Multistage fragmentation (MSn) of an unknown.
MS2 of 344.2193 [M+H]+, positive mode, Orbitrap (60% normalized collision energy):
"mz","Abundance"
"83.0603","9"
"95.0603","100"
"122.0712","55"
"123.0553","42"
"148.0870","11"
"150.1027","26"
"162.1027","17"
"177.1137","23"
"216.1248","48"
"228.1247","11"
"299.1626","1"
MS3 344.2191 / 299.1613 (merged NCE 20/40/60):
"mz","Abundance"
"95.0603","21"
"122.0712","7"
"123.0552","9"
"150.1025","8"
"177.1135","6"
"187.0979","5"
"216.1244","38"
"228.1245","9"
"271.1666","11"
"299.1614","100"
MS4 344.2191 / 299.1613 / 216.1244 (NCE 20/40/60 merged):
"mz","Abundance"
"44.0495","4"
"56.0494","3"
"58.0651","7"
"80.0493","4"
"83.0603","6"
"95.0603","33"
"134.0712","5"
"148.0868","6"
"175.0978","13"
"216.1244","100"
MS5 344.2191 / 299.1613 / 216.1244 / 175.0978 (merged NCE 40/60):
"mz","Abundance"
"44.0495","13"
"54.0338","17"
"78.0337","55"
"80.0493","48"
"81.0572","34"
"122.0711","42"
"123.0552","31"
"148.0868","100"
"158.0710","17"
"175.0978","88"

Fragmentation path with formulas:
C17H26N7O+, minus C2H7N gives C15H19N6O+, minus C4H5NO gives C11H14N5+, minus C2H3N gives C9H11N4+
{"formula": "C17H25N7O", "smiles": "CN(C)C(C(=O)N1CCCC(c2ccnc(N)n2)C1)c1cncn1C"}
